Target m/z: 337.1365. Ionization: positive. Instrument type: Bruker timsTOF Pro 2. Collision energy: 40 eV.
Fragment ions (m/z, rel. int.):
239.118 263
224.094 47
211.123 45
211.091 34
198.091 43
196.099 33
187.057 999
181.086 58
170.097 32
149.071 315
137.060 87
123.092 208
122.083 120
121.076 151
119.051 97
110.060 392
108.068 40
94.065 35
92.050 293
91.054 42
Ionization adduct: [M+H]+. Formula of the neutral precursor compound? C17H18F2N2O3. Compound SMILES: c1cc(OC)c(OC(F)F)cc1CC(=O)N(C)c1cccnc1C.
